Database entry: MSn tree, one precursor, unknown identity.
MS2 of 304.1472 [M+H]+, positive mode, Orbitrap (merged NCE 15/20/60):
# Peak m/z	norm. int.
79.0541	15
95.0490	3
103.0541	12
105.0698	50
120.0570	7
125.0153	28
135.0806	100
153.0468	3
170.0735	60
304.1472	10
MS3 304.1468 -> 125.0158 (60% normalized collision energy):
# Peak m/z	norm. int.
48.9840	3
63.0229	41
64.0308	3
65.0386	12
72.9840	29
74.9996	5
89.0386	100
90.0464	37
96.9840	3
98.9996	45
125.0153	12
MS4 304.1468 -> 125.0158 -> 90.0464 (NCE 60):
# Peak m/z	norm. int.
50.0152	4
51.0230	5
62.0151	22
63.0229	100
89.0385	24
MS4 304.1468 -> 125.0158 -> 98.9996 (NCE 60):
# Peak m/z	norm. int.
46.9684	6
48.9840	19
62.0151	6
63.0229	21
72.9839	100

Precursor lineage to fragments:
C18H23ClNO+ -(C11H17NO)-> C7H6Cl+ -(Cl)-> C7H6+
C18H23ClNO+ -(C11H17NO)-> C7H6Cl+ -(C2H2)-> C5H4Cl+
- What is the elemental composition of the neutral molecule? C18H22ClNO
- Class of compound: Benzenoids > Benzene and substituted derivatives > Phenylpropylamines
- Name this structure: Tecalcet
- Resolved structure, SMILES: COc1cccc(C(C)NCCCc2ccccc2Cl)c1
